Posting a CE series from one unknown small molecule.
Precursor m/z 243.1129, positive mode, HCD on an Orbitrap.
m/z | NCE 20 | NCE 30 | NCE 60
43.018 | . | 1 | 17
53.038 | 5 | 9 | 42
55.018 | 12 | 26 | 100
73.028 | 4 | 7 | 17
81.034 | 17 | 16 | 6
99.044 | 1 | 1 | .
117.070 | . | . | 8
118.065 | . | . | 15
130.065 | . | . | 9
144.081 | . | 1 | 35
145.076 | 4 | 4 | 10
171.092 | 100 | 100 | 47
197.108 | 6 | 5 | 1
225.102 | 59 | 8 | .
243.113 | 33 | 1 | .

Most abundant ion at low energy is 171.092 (C11H11N2+); at high energy it is 55.018 (C3H3O+).
ADDUCT: [M+H]+
FRAGMENTS: 225.102 C14H13N2O+; 171.092 C11H11N2+; 81.034 C5H5O+; 73.028 C3H5O2+; 55.018 C3H3O+; 53.038 C4H5+; 43.018 C2H3O+
FORMULA: C14H14N2O2
SMILES: O=C(O)C1CCC1n1cc(-c2ccccc2)cn1
NAME: 2-(4-phenyl-1H-pyrazol-1-yl)cyclobutane-1-carboxylic acid
